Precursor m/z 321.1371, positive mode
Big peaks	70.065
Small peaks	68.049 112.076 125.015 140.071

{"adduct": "[M+H]+", "neutral_mass": "320.1292", "candidate_formulas": "C17H21ClN2O2 (+2.1 ppm), C16H26Cl2O2 (-3.6 ppm), C11H22F2O8 (+4.8 ppm), C18H24OS2 (+9.3 ppm), C10H20N6O4S (+9.8 ppm); 50 CHNOPSFCl formulas within 10 ppm", "formula": "C17H21ClN2O2", "fragments": "70.065 C4H8N+", "smiles": "CC(=O)N1CCCC1C(=O)N1CC(Cc2ccccc2Cl)C1", "instrument": "Bruker timsTOF Pro 2", "collision_energy": "60 eV", "ccs": "172.4"}
